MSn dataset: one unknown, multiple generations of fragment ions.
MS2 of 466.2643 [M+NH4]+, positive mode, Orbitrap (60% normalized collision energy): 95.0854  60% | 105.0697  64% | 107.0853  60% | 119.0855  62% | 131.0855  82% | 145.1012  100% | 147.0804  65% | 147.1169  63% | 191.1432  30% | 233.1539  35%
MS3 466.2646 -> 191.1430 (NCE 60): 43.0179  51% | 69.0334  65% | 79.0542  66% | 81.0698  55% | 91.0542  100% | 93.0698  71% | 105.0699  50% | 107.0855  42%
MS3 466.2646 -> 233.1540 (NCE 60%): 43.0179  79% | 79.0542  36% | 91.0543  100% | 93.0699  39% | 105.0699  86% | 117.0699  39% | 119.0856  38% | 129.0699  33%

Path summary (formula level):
C21H40NO10+ -(C8H21NO9)-> C13H19O+
C21H40NO10+ -(C6H19NO8)-> C15H21O2+
{"formula": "C21H36O10", "class": "Prenol lipids / Terpene glycosides", "name": "Atractyloside A", "smiles": "CC(C)(OC1OC(CO)C(O)C(O)C1O)C1CCC(O)(CO)C2CC(=O)C(C)(O)C2C1"}
